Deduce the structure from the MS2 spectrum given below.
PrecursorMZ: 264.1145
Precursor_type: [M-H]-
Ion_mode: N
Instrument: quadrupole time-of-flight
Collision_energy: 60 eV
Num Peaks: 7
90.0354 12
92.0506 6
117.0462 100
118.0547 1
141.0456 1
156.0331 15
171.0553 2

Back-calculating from [M-H]-, 264.1145 + 1.0073 yields a neutral mass of 265.1218 Da.
Accurate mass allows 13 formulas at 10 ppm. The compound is C16H15N3O (+1.0 ppm, 11 rings plus double bonds).
Going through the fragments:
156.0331 C9H4N2O-, loss of C7H10N
117.0462 C7H5N2-, loss of C9H9NO
92.0506 C6H6N-, loss of C10H8N2O
90.0354 C6H4N-, loss of C10H10N2O
We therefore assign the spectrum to CC(Nc1ccccc1)C(=O)Nc1cccc(C#N)c1, a compound of formula C16H15N3O.
